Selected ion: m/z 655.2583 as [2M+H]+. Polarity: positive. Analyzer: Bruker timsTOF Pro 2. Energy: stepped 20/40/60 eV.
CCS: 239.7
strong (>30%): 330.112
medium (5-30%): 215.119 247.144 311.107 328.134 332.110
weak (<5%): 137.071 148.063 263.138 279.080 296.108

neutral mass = 327.1253
formula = C14H21N3O4S
precursor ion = C28H43N6O8S2+
groups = amide; methoxy; aniline nitrogen; sulfonamide; benzene ring
smiles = CNc1ccc(S(N)(=O)=O)cc1NC(=O)CC1(OC)CCC1
